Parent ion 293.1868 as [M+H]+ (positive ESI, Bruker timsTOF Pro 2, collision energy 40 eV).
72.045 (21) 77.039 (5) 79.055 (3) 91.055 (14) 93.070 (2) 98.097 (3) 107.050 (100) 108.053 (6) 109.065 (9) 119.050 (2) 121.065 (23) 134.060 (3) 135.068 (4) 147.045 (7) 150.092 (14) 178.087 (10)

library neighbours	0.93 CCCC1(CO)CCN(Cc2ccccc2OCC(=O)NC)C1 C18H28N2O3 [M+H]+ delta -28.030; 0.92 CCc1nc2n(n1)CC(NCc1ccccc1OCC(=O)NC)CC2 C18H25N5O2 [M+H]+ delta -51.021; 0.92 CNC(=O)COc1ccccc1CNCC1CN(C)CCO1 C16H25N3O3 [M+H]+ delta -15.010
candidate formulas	C13H25FN2O4 (-1.1 ppm), C16H24N2O3 (+2.8 ppm), C16H24F4 (-6.5 ppm), C16H27ClF2 (+8.9 ppm); 14 CHNOPSFCl formulas within 10 ppm
formula	C16H24N2O3
fragments	121.065 C8H9O+; 107.050 C7H7O+; 72.045 C3H6NO+
diagnostic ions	91.055 = benzyl/tropylium; 77.039 = phenyl
smiles	CNC(=O)COc1ccccc1CN(C)C1CCCC1O
